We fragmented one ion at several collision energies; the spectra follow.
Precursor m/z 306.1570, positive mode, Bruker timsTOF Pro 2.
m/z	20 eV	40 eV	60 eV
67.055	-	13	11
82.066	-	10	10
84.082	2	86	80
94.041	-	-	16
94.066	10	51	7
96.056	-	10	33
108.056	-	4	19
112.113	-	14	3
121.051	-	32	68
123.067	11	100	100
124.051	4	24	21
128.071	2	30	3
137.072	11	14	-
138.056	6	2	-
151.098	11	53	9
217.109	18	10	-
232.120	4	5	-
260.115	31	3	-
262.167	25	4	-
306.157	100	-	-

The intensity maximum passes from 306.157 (C14H20N5O3+) at low energy to 123.067 (C5H7N4+) at high energy.
adduct	[M+H]+
fragments	262.167 C13H20N5O+, 260.115 C12H14N5O2+, 217.109 C11H13N4O+, 151.098 C7H11N4+, 137.072 C7H9N2O+, 128.071 C6H10NO2+, 123.067 C5H7N4+, 121.051 C5H5N4+
formula	C14H19N5O3
name	ethyl 3-[3-(4-methyl-1H-imidazol-2-yl)-1,2,4-oxadiazol-5-yl]piperidine-1-carboxylate
smiles	CCOC(=O)N1CCCC(c2nc(-c3nc(C)c[nH]3)no2)C1
